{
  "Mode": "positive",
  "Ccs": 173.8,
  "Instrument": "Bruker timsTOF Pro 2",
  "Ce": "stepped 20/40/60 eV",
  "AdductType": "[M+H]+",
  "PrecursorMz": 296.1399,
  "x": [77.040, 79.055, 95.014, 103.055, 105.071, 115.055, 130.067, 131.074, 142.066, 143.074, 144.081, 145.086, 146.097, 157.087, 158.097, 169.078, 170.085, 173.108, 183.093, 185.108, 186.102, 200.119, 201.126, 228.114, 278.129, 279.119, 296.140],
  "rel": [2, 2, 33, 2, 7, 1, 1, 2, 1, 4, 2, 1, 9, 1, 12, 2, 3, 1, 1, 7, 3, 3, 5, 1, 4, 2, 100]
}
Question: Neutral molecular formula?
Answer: C17H17N3O2
Question: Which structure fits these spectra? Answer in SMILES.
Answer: Cc1ccc(C)c(-n2ncc(NC(=O)c3ccco3)c2C)c1
